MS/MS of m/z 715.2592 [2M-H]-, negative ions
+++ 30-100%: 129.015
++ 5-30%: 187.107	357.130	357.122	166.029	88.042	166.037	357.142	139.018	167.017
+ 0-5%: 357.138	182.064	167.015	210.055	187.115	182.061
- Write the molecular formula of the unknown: C16H20F2N2O5
- Main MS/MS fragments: 88.042 C3H6NO2-
- Identify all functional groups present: carboxylic acid, amide, tertiary amine, benzene ring, morpholine, aryl fluoride
- Write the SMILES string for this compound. CN(CC(=O)O)CC1CN(C(=O)COc2ccc(F)cc2F)CCO1
- MS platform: Bruker timsTOF Pro 2
- Which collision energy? 60 eV
- CCS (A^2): 247.9
